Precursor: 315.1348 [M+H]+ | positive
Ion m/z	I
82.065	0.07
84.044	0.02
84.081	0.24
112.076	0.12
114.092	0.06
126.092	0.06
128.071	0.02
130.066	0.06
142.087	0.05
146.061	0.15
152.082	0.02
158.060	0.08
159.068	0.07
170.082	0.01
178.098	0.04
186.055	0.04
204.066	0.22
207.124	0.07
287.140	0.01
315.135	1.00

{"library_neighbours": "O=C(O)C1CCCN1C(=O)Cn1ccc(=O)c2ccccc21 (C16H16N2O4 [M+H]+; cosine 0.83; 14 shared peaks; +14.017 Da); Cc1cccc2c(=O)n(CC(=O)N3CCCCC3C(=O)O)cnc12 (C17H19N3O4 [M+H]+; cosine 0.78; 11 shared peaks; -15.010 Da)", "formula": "C17H18N2O4", "diagnostic_ions": "84.081 = tetrahydropyridinium (piperidine type)", "smiles": "O=C(O)C1CCCCN1C(=O)Cn1ccc(=O)c2ccccc21", "name": "1-[2-(4-oxo-1,4-dihydroquinolin-1-yl)acetyl]piperidine-2-carboxylic acid", "instrument": "Bruker timsTOF Pro 2", "collision_energy": "20/40/60 eV combined", "ccs": "171.6"}
